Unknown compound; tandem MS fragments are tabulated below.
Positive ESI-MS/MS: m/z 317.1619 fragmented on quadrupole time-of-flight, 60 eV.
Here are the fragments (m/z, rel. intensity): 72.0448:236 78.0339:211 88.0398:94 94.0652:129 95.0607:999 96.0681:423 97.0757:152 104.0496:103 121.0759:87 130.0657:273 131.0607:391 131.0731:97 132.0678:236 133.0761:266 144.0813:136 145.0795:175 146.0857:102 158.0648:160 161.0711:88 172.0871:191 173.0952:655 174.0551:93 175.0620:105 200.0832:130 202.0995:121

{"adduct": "[M+H]+", "formula": "C16H20N4O3", "smiles": "CCOC(=O)CN(C)C(=O)c1ccc(-n2nc(C)cc2C)nc1"}
